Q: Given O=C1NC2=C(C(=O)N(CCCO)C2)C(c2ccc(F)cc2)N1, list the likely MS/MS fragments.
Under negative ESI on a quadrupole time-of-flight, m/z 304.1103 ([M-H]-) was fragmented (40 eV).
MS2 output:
208.0722 (100, C9H10N3O3-), 203.0599 (2), 180.0765 (9, C8H10N3O2-), 162.0700 (2), 162.0317 (9), 150.0305 (12, C6H4N3O2-), 149.0225 (17), 146.0408 (7, C9H5FN-)
Ion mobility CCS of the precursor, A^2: 169.9
